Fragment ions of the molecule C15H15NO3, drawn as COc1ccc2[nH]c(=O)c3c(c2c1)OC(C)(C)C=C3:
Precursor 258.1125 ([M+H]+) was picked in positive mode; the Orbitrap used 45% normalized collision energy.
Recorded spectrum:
81.0699 12
176.0710 11
188.0709 32
197.0837 29
204.0658 80
216.0658 100
216.1024 23
225.0788 12
228.0658 17
240.1022 41
243.0892 26
258.1125 49
